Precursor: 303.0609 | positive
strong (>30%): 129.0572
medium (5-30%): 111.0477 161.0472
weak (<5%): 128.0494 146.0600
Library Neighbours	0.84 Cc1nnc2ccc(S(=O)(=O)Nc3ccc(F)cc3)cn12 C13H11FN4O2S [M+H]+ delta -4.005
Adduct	[M+H]+
Formula	C15H11FN2O2S
Smiles	O=S(=O)(Nc1cccc(F)c1)c1ccc2ncccc2c1
Instrument	Orbitrap ID-X
Collision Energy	NCE 45
